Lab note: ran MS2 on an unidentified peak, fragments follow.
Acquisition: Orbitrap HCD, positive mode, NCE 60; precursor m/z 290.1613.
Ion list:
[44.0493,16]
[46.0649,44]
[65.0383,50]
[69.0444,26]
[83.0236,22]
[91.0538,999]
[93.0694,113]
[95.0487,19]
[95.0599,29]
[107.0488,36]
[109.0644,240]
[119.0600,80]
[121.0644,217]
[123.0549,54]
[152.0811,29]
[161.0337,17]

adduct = [M+H]+
formula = C14H19N5O2
smiles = COc1ccccc1Cn1cc(CNC(=O)N(C)C)nn1
